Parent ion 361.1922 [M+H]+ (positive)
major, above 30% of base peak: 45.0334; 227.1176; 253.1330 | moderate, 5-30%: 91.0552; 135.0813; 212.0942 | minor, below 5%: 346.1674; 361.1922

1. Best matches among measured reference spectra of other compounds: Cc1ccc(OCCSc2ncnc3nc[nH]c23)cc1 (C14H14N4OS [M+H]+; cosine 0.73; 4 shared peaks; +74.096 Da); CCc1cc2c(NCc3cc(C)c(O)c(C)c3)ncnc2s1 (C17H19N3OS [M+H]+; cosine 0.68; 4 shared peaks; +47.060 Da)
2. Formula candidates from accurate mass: C20H25FN2O3 (0.0 ppm), C12H27ClF2N6O2 (-0.8 ppm), C13H22F2N8O2 (+4.3 ppm); 28 CHNOPSFCl formulas within 5 ppm
3. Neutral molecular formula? C20H25FN2O3
4. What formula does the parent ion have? C20H26FN2O3+
5. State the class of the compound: Benzene and substituted derivatives / Styrenes
6. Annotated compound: Flobetapir
7. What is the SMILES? CNc1ccc(C=Cc2ccc(OCCOCCOCCF)nc2)cc1
8. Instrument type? Orbitrap ID-X
9. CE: NCE 30%
